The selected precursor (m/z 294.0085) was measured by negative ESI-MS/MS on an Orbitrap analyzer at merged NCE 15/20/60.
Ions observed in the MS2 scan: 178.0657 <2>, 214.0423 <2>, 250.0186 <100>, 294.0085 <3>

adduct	[M-H]-
neutral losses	CO2 (carbon dioxide) to 250.0186
formula	C14H11Cl2NO2
smiles	O=C(O)Cc1ccccc1Nc1c(Cl)cccc1Cl
name	diclofenac
